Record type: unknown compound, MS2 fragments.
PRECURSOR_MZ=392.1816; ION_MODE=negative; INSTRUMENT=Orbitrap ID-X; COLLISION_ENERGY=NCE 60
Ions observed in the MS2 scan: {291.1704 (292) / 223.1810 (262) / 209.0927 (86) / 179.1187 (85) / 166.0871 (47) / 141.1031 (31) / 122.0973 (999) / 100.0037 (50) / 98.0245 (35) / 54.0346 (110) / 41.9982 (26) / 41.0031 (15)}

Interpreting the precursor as [M-H]- gives M = 392.1816 + 1.0073, i.e. 393.1889 Da.
Accurate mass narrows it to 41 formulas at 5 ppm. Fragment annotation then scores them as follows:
C13H28N7O5P -0.2 ppm, 100%
C14H28ClN7O4 -0.6 ppm, 100%
C12H24FN9O5 +1.1 ppm, 100%
C19H27N3O6 -2.8 ppm, 100%
C17H26F3N3O4 +3.4 ppm, 100%
Result: C19H27N3O6 (-2.8 ppm, RDBE 8). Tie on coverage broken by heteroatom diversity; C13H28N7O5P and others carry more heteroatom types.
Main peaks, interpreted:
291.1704 C16H23N2O3-, loss of C3H3NO3
223.1810 C13H23N2O-, loss of C6H3NO5
209.0927 C10H13N2O3-, loss of C9H13NO3
122.0973 C8H12N-, loss of C11H14N2O6
54.0346 C3H4N-, loss of C16H22N2O6
Structural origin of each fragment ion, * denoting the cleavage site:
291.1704 *C1C(=O)N(C2CCCCC2)C(=O)N(C2CCCCC2)C1=O
223.1810 *N(C(=O)N(*)C1CCCCC1)C1CCCCC1
Hit: Daprodustat, C19H27N3O6, O=C(O)CNC(=O)C1C(=O)N(C2CCCCC2)C(=O)N(C2CCCCC2)C1=O
Compound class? Organic acids and derivatives > Carboxylic acids and derivatives > Amino acids, peptides, and analogues
